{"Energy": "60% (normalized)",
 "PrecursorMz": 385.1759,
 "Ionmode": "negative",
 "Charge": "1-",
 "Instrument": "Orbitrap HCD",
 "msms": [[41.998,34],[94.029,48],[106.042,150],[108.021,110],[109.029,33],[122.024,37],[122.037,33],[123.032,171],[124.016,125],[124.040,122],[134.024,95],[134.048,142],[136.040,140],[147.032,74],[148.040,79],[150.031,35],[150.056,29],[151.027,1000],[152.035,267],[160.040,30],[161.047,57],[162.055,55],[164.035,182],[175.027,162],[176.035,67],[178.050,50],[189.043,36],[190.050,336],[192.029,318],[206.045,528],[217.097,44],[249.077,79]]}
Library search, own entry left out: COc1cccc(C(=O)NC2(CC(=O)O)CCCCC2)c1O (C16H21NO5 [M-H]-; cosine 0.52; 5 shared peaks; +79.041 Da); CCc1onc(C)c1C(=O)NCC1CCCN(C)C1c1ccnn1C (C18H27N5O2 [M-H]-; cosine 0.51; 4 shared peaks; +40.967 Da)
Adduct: [M-H]-
So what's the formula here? C21H26N2O5
Q: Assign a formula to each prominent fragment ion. 206.045 C10H8NO4-, 192.029 C9H6NO4-, 190.050 C10H8NO3-, 175.027 C9H5NO3-, 164.035 C8H6NO3-, 152.035 C7H6NO3-, 151.027 C7H5NO3-, 123.032 C6H5NO2-
What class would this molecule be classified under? Benzoxazines / Benzoxazinones
2D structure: COc1ccc(CC(C)(C)NCC(O)c2cc(O)cc3c2OCC(=O)N3)cc1
Structure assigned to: Olodaterol
